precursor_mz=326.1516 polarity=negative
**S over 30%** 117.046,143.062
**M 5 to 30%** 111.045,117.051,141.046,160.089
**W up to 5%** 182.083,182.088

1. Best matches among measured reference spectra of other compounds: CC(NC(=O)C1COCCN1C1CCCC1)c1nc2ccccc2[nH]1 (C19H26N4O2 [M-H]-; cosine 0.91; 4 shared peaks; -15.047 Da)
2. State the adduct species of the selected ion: [M-H]-
3. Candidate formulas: C18H21N3O3 (+1.8 ppm), C13H22ClN7O (+4.4 ppm), C12H26ClN3O5 (+8.5 ppm); 36 CHNOPSFCl formulas within 10 ppm
4. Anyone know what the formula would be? C18H21N3O3
5. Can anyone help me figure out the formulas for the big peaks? 182.083 C9H12NO3-, 160.089 C9H10N3-, 143.062 C9H7N2-, 141.046 C9H5N2-, 117.046 C7H5N2-, 111.045 C6H7O2-
6. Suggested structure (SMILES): CC(NC(=O)C1CC2(CC(C(=O)O)C2)C1)c1nc2ccccc2[nH]1
7. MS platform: Bruker timsTOF Pro 2
8. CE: 60 eV
9. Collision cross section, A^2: 179.0
